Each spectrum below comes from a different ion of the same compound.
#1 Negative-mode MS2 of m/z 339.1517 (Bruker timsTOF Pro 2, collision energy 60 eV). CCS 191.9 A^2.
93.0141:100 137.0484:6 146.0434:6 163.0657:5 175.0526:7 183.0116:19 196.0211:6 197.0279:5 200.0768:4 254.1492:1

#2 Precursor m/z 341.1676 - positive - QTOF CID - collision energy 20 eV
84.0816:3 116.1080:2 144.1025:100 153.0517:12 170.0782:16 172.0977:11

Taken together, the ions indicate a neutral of 340.1590 from 339.1517 as [M-H]-, 340.1603 from 341.1676 as [M+H]+.
MolecularFormula:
C17H22F2N2O3
Note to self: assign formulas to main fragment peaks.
from the [M+H]+ precursor, 172.0977 C8H14NO3+; 170.0782 C9H10F2N+; 153.0517 C9H7F2+; 144.1025 C7H14NO2+; 84.0816 C5H10N+
Give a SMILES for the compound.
COCC(=O)NC(C(=O)NC1CC1c1c(F)cccc1F)C(C)C
